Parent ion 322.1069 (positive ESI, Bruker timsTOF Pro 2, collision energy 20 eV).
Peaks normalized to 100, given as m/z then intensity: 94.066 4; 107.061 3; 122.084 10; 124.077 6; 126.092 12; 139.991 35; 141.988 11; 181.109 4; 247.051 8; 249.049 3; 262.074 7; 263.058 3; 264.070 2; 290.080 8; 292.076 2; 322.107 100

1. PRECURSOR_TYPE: [M+H]+
2. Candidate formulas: C14H16ClN5O2 (+1.2 ppm), C14H15F4NO3 (+2.5 ppm), C7H12F5N7O2 (+7.3 ppm), C17H12FN5O (-9.2 ppm); 62 CHNOPSFCl formulas within 10 ppm
3. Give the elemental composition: C14H16ClN5O2
4. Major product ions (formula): 290.080 C13H13ClN5O+; 181.109 C8H13N4O+; 139.991 C6H3ClNO+; 122.084 C7H10N2+
5. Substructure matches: amide; methoxy; pyridine; pyrrolidine; aryl chloride
6. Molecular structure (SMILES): COC1CN(C(=O)c2cncc(Cl)c2)CC1c1cn(C)nn1
